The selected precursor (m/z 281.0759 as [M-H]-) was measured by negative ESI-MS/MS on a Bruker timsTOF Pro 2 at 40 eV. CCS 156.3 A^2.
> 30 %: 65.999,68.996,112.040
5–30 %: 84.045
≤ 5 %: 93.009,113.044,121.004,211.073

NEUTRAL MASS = 282.0827
FORMULA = C10H13F3N2O4
PRECURSOR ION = C10H12F3N2O4-
SMILES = c1(C(=O)NC(CC)C(O)C(F)(F)F)cc(OC)no1
